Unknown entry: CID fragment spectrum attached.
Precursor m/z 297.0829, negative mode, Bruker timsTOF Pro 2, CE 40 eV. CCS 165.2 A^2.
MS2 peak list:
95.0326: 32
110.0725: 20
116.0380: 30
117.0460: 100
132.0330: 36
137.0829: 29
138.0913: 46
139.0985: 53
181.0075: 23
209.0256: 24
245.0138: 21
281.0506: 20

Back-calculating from [M-H]-, 297.0829 + 1.0073 yields a neutral mass of 298.0902 Da.
Only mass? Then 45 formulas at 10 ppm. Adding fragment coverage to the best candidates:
C12H15FN4O2S +0.7 ppm, 90%
C11H14N4O6 -3.9 ppm, 84%
C14H16ClFN2O2 +5.8 ppm, 83%
C12H12F2N4O3 +8.2 ppm, 84%
Top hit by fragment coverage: C12H15FN4O2S [+0.7 ppm, RDBE 7]
So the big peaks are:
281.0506 C11H10FN4O2S-, loss of CH4
139.0985 C6H11N4-, loss of C6H3FO2S
137.0829 C6H9N4-, loss of C6H5FO2S
110.0725 C5H8N3-, loss of C7H6FNO2S
Proposed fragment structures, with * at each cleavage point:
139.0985 *Nc1nc(C(C)C)nn1C
137.0829 *Nc1nc(C(C)C)nn1C
So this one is 2-fluoro-N-[1-methyl-3-(propan-2-yl)-1H-1,2,4-triazol-5-yl]benzene-1-sulfonamide, C12H15FN4O2S, with SMILES Fc1ccccc1S(=O)(=O)Nc1nc(C(C)C)nn1C.
